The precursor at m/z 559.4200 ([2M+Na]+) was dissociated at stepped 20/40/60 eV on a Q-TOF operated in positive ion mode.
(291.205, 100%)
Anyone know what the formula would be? C15H28N2O2
Determine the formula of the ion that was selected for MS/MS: C30H56N4NaO4+
Label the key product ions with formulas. 291.205 C15H28N2NaO2+
Double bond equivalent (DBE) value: 3
